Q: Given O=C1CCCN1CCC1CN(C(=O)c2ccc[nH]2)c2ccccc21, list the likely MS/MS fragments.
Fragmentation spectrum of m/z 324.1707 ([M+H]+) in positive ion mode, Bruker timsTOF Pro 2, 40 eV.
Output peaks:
- tall (30-100%): 146.097 [C10H12N+],231.150 [C14H19N2O+]
- medium (5-30%): 94.029 [C5H4NO+],98.061 [C5H8NO+],106.066 [C7H8N+],118.066 [C8H8N+],131.073 [C9H9N+],138.092 [C8H12NO+]
- short (0-5%): 70.066 [C4H8N+],144.081 [C10H10N+],172.076 [C11H10NO+],257.129 [C15H17N2O2+]
